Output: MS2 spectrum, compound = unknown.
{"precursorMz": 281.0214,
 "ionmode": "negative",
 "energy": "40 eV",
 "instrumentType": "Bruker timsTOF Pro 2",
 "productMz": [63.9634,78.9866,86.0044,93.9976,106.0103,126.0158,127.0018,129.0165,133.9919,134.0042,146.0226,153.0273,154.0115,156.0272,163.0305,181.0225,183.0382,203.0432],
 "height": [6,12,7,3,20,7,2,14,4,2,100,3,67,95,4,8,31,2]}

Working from [M-H]-: M = 281.0214 + 1.0073 = 282.0287 Da.
Elemental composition C9H9F3N2O3S (+0.3 ppm, RDBE 5), picked from 56 formulas within 10 ppm.
Fragments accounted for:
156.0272 C7H4F2NO-, loss of C2H4FNO2S
154.0115 C7H2F2NO-, loss of C2H6FNO2S
146.0226 C6H3F3N-, loss of C3H5NO3S
126.0158 C6H2F2N-, loss of C3H6FNO3S
106.0103 C6HFN-, loss of C3H7F2NO3S
78.9866 CH3O2S-, loss of C8H5F3N2O
63.9634 O2S-, loss of C9H8F3N2O
Fragments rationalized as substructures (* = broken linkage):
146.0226 *Nc1ccc(F)c(F)c1F
78.9866 *S(C)(=O)=O
Identified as O=S(C)(=O)NCC(=O)Nc1ccc(F)c(F)c1F (molecular formula C9H9F3N2O3S).
